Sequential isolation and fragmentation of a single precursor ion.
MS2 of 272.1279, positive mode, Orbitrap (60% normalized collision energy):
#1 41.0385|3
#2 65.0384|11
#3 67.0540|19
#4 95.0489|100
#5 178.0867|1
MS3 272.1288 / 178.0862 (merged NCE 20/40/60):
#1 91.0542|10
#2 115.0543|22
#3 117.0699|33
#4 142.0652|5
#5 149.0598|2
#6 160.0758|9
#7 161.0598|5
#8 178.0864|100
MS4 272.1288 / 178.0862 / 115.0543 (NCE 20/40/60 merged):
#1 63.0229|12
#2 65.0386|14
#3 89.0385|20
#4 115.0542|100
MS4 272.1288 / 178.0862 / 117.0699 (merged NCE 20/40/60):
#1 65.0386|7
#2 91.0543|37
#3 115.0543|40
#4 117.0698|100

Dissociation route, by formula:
C16H18NO3+, minus C6H6O gives C10H12NO2+, minus CH5NO2 gives C9H7+
C16H18NO3+, minus C6H6O gives C10H12NO2+, minus CH3NO2 gives C9H9+
1. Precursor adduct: [M+H]+
2. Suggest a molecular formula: C16H17NO3
3. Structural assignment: Cc1ccoc1CN1CCc2c(cccc2C(=O)O)C1
